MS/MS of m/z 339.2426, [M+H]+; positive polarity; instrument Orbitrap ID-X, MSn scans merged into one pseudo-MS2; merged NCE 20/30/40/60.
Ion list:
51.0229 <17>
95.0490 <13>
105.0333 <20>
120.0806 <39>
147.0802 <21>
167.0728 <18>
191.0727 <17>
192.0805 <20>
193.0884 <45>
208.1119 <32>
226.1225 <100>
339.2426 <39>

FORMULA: C22H30N2O
FRAGMENTS: 226.1225 C15H16NO+, 208.1119 C15H14N+, 193.0884 C14H11N+, 147.0802 C10H11O+, 120.0806 C8H10N+
CLASS: Phenylbutylamines
NAME: Pirmenol
SMILES: CC1CCCC(C)N1CCCC(O)(c1ccccc1)c1ccccn1
